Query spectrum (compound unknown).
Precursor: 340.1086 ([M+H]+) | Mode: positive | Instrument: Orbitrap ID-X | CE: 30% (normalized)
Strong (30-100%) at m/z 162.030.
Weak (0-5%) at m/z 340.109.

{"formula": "C13H17N5O4S", "groups": "amide, sulfonamide, pyridine, piperazine, imidazole", "smiles": "CC1CN(C(=O)c2cnc3[nH]c(=O)[nH]c3c2)CCN1S(C)(=O)=O"}
